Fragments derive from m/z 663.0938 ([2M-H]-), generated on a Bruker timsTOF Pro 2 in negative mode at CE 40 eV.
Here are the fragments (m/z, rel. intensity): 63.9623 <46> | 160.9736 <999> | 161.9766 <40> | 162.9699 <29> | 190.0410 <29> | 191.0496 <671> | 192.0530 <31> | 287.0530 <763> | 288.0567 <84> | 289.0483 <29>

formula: C12H16N2O5S2
smiles: O=C(O)Cc1ccc(S(=O)(=O)NCC(=O)N2CCCC2)s1
